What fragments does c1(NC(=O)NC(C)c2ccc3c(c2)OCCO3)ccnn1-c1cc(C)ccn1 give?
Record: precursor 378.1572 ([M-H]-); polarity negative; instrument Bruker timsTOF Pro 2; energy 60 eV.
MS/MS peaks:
80.051 4
107.063 34
131.061 14
141.031 3
156.056 100
173.083 6
Ion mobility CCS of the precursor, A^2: 198.1
